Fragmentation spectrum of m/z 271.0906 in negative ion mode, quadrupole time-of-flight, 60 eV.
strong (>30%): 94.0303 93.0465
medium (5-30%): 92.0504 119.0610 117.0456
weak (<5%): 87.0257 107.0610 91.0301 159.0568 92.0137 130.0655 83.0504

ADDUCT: [M-H]-
FORMULA: C12H14F2N2O3
SMILES: N1(c2ncccc2C(=O)O)CCOC(C)(C(F)F)C1
NAME: 2-[2-(difluoromethyl)-2-methylmorpholin-4-yl]pyridine-3-carboxylic acid
